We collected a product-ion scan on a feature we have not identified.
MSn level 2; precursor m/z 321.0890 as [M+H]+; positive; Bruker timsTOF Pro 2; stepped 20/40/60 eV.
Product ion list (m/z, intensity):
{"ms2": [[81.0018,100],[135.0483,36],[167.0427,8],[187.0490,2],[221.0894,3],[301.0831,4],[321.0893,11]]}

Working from [M+H]+: M = 321.0890 - 1.0073 = 320.0817 Da.
Tolerance 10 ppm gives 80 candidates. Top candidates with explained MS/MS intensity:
C8H11ClF2N10 -2.3 ppm, 100%
C11H9F5N6 +2.6 ppm, 100%
C13H15F3N2O2S +3.4 ppm, 100%
C13H10F2N6O2 -5.0 ppm, 100%
Tied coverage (C13H15F3N2O2S / C11H9F5N6). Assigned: C13H15F3N2O2S | +3.4 ppm | RDBE 6
The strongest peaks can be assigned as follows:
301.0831 C13H15F2N2O2S+, loss of hydrogen fluoride (FH)
135.0483 C5H11O2S+, loss of C8H5F3N2
81.0018 CH5O2S+, loss of C12H11F3N2
Taken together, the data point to 5-[(4-methanesulfonylbutan-2-yl)amino]-2-(trifluoromethyl)benzonitrile (C13H15F3N2O2S; CC(CCS(C)(=O)=O)Nc1ccc(C(F)(F)F)c(C#N)c1).
